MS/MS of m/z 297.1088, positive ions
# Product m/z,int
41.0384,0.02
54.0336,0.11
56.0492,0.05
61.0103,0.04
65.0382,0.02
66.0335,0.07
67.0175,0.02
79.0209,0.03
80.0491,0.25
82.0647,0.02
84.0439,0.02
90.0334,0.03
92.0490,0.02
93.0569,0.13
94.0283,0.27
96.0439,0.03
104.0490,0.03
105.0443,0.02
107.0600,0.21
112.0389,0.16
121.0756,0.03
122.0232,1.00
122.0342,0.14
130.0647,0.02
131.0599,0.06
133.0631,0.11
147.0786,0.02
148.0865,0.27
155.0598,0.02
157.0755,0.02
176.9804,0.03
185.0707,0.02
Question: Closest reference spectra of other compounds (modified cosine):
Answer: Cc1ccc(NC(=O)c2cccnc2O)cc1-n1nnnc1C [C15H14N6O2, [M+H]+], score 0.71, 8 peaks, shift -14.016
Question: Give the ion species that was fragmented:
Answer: [M+H]+
Question: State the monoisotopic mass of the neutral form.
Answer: 296.1022
Question: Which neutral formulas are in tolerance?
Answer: C11H16ClF3N4 (-0.1 ppm), C13H22ClFO2S (+0.7 ppm), C10H17FN2O7 (-1.5 ppm), C14H12N6O2 (-2.2 ppm), C9H12F4N6O (+2.2 ppm); 20 CHNOPSFCl formulas within 5 ppm
Question: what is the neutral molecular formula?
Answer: C14H12N6O2
Question: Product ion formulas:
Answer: 122.0232 C6H4NO2+; 104.0490 C7H6N+; 96.0439 C5H6NO+; 94.0283 C5H4NO+; 93.0569 C6H7N+; 90.0334 C6H4N+; 80.0491 C5H6N+; 66.0335 C4H4N+
Question: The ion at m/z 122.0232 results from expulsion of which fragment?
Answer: C8H9N5
Question: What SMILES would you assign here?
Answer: c1ccc(-n2nnnc2C)cc1NC(=O)c1ccc(=O)[nH]c1
Question: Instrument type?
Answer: Orbitrap ID-X
Question: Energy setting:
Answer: NCE 60%
